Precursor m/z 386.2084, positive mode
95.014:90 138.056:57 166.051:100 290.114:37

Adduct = [M+H]+
Candidate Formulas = C21H27N3O4 (+2.5 ppm), C16H33FNO6P (-4.7 ppm), C21H28ClN5 (-5.7 ppm), C18H28F5NO2 (-7.5 ppm); 62 CHNOPSFCl formulas within 10 ppm
Formula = C21H27N3O4
Smiles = CC1CCC(Oc2cc(CNC(=O)CN(C)C(=O)c3ccco3)ccn2)CC1
Instrument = Bruker timsTOF Pro 2
Collision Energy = 20/40/60 eV combined
Ccs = 191.0
